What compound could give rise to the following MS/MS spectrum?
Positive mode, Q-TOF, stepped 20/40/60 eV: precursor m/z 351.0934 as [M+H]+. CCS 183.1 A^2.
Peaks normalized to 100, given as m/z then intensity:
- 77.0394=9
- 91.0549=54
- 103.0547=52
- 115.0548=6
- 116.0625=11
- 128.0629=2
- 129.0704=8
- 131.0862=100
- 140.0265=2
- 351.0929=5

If [M+H]+ is correct, the neutral compound is 351.0934 - 1.0073 = 350.0861 Da.
Accurate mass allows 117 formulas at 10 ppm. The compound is C17H19ClN2O2S (+1.6 ppm, 9 rings plus double bonds).
Major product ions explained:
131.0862 C10H11+, loss of C7H9ClN2O2S
129.0704 C10H9+, loss of C7H11ClN2O2S
116.0625 C9H8+, loss of C8H12ClN2O2S
115.0548 C9H7+, loss of C8H13ClN2O2S
103.0547 C8H7+, loss of C9H13ClN2O2S
91.0549 C7H7+, loss of C10H13ClN2O2S; benzyl/tropylium
77.0394 C6H5+, loss of C11H15ClN2O2S; phenyl
Record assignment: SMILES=NS(=O)(=O)c1ccc(CNCC2(c3ccccc3)CC2)cc1Cl; formula=C17H19ClN2O2S
